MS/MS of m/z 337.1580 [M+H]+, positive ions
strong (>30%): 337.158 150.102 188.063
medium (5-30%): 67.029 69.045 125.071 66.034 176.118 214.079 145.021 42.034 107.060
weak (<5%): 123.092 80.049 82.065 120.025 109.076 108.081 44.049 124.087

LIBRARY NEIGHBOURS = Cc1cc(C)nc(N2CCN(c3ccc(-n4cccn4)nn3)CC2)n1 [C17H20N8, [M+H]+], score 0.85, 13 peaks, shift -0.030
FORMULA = C15H18F2N6O
FRAGMENTS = 188.063 C7H8F2N3O+; 150.102 C8H12N3+; 67.029 C3H3N2+
SMILES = c1(N2CCN(c3nc(C)cc(C)n3)CC2)nc(C(F)F)cc(=O)[nH]1
NAME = 6-(difluoromethyl)-2-[4-(4,6-dimethylpyrimidin-2-yl)piperazin-1-yl]-3,4-dihydropyrimidin-4-one
INSTRUMENT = Orbitrap ID-X, MSn scans merged into one pseudo-MS2
COLLISION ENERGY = NCE 20/40/45/60 merged
